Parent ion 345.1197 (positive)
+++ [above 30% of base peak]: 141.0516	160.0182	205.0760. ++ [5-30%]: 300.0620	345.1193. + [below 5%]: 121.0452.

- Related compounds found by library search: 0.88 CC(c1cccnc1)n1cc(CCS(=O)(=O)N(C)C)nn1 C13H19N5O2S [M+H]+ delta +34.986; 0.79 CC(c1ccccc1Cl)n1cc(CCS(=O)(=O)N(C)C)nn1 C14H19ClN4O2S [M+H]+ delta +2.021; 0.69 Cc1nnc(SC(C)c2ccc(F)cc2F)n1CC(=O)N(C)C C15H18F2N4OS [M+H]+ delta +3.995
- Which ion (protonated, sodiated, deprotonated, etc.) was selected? [M+H]+
- exact_mass_neutral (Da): 344.1119
- Formula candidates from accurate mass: C14H18F2N4O2S (+1.7 ppm), C10H22Cl2N6O3 (-1.8 ppm), C14H21FN4OS2 (-4.8 ppm), C9H18F6N4OS (+5.4 ppm); 83 CHNOPSFCl formulas within 10 ppm
- Proposed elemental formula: C14H18F2N4O2S
- Number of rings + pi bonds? 7
- What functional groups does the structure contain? sulfonamide, benzene ring, aryl fluoride
- Canonical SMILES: CC(c1ccc(F)cc1F)n1cc(CCS(=O)(=O)N(C)C)nn1
- Instrument: Bruker timsTOF Pro 2
- CE: 20 eV
- CCS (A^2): 177.3
